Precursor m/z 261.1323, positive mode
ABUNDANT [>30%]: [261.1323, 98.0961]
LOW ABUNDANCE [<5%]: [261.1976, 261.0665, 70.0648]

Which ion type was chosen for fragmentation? [M+H]+. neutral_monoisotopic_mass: 260.1249. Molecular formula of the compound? C11H15F3N4. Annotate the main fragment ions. 98.0961 C6H12N+. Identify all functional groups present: tertiary amine; pyrrolidine; pyrimidine; trifluoromethyl. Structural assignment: CN1CCCC1CNc1nccc(C(F)(F)F)n1. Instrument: Orbitrap ID-X. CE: NCE 20%.
